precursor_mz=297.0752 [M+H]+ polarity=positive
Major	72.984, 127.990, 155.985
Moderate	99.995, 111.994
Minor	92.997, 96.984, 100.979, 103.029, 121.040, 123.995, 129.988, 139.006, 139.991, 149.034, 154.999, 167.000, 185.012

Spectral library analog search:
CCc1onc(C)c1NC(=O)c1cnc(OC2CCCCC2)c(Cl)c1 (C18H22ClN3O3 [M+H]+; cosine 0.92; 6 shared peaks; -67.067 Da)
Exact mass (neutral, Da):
296.0676
What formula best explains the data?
C12H13ClN4O3
Unsaturation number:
8
Substructure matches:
amide, pyridine, aryl chloride
What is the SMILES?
C(NC(=O)c1cnc(OCC)c(Cl)c1)c1noc(C)n1
Instrument:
Bruker timsTOF Pro 2
Collision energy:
60 eV
Collision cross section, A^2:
170.3
